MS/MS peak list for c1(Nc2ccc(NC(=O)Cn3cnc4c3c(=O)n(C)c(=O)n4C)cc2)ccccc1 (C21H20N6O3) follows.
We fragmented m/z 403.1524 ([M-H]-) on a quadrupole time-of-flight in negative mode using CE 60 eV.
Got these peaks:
79.0310 21; 122.0364 39; 135.0064 5; 136.0514 4
136.0550 2; 164.0343 95; 179.0576 100 <C7H7N4O2->; 209.0708 4 <C13H9N2O->
Collision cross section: 209.8
